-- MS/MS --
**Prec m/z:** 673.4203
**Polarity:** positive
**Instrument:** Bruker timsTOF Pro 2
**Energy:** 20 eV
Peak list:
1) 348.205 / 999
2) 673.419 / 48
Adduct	[2M+Na]+
Formula	C20H27N3O
Fragments	348.205 C20H27N3NaO+
